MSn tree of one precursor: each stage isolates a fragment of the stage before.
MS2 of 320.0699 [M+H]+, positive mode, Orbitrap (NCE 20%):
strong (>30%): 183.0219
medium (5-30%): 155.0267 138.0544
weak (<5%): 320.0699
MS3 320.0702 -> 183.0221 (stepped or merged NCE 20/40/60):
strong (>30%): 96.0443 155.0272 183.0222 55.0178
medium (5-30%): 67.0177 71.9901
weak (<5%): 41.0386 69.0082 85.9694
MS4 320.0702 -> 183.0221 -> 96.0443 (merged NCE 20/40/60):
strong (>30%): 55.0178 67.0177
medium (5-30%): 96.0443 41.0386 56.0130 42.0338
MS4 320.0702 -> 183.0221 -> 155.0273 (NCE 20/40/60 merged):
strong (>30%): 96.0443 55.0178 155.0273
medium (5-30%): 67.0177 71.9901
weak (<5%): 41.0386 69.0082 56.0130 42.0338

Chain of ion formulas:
C14H14N3O4S+ -(C7H7NO2)-> C7H7N2O2S+ -(C2HNOS)-> C5H6NO+
C14H14N3O4S+ -(C7H7NO2)-> C7H7N2O2S+ -(CO)-> C6H7N2OS+
Formula: C14H13N3O4S
Smiles: c1cc(NC(=O)CSc2nc(=O)cc(C)[nH]2)cc2c1OCO2
